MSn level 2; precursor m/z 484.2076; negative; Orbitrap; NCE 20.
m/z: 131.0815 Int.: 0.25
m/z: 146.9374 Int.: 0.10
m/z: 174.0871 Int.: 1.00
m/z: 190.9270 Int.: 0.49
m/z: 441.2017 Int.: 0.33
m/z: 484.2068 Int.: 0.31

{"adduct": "[M-H]-", "formula": "C25H31N3O7", "fragments": "441.2017 C24H29N2O6-, 174.0871 C6H12N3O3-, 131.0815 C5H11N2O2-", "class": "Phenylpropanoids and polyketides / Coumarins and derivatives", "smiles": "Cc1c(CC(=O)NC(CCCNC(N)=O)C(=O)O)c(=O)oc2c(C)c3occ(C(C)(C)C)c3cc12", "name": "EiM07-29236"}
